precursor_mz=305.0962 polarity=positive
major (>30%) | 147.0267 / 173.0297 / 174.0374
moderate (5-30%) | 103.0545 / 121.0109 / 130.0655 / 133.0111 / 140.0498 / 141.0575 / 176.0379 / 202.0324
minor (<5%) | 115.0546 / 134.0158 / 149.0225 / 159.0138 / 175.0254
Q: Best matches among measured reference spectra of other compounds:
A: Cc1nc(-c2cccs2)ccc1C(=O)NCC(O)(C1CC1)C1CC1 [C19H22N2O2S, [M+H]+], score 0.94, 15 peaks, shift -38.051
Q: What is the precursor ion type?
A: [M+H]+
Q: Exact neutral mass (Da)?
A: 304.0882
Q: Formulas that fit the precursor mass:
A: C15H16N2O3S (+2.5 ppm), C14H18ClFO4 (+3.8 ppm), C10H23Cl2N2O2P (+4.9 ppm), C9H19Cl2FN4O2 (+6.6 ppm), C17H17ClO3 (+7.6 ppm); 59 CHNOPSFCl formulas within 10 ppm
Q: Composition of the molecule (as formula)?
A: C15H16N2O3S
Q: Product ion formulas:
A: 202.0324 C11H8NOS+, 174.0374 C10H8NS+, 173.0297 C10H7NS+, 159.0138 C9H5NS+
Q: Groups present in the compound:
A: ester; amide; pyridine; thiophene
Q: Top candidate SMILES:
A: CCOC(=O)CNC(=O)c1ccc(-c2cccs2)nc1C
Q: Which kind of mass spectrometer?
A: Bruker timsTOF Pro 2
Q: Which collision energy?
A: 60 eV
Q: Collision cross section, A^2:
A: 176.5
